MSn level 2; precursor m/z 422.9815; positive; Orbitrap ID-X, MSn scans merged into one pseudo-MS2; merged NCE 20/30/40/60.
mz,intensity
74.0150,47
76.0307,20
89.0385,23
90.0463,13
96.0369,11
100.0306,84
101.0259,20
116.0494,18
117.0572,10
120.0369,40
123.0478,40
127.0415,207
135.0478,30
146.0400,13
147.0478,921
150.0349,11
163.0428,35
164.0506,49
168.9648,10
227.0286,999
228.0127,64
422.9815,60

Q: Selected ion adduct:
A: [M+H]+
Q: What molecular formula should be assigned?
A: C17H12BrFN2O3S
Q: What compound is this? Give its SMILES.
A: O=C(Cc1ccc(Br)cc1)NS(=O)(=O)c1ccc(F)c2ncccc12
